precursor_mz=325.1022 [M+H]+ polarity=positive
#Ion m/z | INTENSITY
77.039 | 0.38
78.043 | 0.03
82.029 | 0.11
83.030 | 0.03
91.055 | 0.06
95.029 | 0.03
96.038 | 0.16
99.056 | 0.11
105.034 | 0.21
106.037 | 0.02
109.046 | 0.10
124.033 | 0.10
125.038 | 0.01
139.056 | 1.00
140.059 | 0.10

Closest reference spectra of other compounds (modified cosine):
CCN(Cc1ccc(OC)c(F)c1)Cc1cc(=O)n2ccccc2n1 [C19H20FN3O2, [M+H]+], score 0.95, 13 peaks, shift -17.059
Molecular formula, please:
C15H17FN2O3S
Q: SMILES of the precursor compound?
COc1ccc(CSC(C)C(=O)Nc2cc(C)no2)cc1F
Instrument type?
Bruker timsTOF Pro 2
Which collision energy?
60 eV
Collision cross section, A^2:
162.0
